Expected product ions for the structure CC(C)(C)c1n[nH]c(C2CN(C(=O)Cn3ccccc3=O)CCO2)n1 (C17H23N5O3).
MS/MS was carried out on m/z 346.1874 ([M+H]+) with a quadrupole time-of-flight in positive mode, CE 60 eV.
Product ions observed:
78.034 (150, C5H4N+), 80.050 (999, C5H6N+), 108.045 (635, C6H6NO+), 136.040 (166, C7H6NO2+), 140.118 (49, C7H14N3+), 168.113 (75, C8H14N3O+)
CCS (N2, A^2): 176.1
